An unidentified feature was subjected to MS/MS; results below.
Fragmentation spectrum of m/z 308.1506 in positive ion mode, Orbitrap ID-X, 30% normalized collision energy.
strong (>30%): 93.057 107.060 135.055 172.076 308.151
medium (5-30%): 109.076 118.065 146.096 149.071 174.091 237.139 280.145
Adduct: [M+H]+
Neutral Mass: 307.1433
Precursor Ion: C17H18N5O+
Fragments: 135.055 C7H7N2O+; 109.076 C6H9N2+; 107.060 C6H7N2+; 93.057 C6H7N+
Formula: C17H17N5O
Rdbe: 12
Groups: amide, benzene ring, pyridine
Smiles: CCc1ccc(-n2cc(C(=O)NCc3ccncc3)nn2)cc1
